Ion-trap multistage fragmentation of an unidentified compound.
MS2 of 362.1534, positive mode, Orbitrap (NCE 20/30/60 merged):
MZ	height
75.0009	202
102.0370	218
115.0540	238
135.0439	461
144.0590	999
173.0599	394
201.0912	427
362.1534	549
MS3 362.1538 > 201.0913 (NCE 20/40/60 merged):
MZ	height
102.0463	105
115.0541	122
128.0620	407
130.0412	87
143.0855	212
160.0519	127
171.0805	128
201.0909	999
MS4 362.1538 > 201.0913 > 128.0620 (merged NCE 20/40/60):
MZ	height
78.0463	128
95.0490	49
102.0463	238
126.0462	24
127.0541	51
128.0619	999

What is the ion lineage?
C18H24N3O3S+ -(C5H11N3OS)-> C13H13O2+ -(C3H5O2)-> C10H8+
{"adduct": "[M+H]+", "formula": "C18H23N3O3S", "smiles": "CCCc1nsc(NCC2(c3ccc4c(c3)OCO4)CCOCC2)n1"}
